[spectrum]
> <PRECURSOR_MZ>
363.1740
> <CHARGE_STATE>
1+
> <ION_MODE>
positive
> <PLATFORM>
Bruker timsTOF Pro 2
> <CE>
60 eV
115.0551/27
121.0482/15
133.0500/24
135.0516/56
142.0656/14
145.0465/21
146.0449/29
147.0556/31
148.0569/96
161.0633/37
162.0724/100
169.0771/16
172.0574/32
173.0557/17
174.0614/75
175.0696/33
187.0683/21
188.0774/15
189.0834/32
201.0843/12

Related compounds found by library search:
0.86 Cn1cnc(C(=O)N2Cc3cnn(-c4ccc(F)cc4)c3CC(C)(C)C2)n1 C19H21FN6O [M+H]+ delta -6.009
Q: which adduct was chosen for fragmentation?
[M+H]+
Which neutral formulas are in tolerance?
C11H22N8O6 (+1.4 ppm), C17H28F2N2S2 (+1.5 ppm), C14H29F3N2OS2 (-1.7 ppm), C9H24F2N8O3S (+2.0 ppm), C20H19FN6 (+3.3 ppm); 75 CHNOPSFCl formulas within 10 ppm
Predicted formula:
C20H19FN6
Best-matching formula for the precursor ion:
C20H20FN6+
Peak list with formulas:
189.0834 C11H10FN2+; 187.0683 C11H8FN2+; 174.0614 C10H7FN2+; 172.0574 C11H7FN+; 133.0500 C6H5N4+
Degrees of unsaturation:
14
Elucidated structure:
CC1(C)Cc2c(cnn2-c2ccc(F)cc2)CN(c2ccnc(C#N)n2)C1
